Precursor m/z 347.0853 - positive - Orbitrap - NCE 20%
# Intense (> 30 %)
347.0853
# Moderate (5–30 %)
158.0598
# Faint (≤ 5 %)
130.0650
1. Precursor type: [M+H]+
2. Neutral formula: C17H15FN2O3S
3. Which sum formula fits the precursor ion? C17H16FN2O3S+
4. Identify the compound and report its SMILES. O=S(=O)(NCc1cccnc1-c1ccco1)c1ccc(F)cc1C
